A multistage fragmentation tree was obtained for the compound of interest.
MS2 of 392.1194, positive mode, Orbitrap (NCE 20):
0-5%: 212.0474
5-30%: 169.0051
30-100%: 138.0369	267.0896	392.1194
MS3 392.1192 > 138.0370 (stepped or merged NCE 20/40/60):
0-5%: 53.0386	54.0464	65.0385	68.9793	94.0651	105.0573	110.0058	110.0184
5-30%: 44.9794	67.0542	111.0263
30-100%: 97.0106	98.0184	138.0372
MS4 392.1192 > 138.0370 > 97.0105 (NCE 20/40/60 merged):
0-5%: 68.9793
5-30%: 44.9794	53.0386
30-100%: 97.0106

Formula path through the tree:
C19H23ClN3O2S+ -(C12H15ClN2O2)-> C7H8NS+ -(C2H3N)-> C5H5S+
adduct	[M+H]+
formula	C19H22ClN3O2S
smiles	COc1ccc(Cl)cc1C(=O)N1CCN(Cc2nc(C3CC3)cs2)CC1
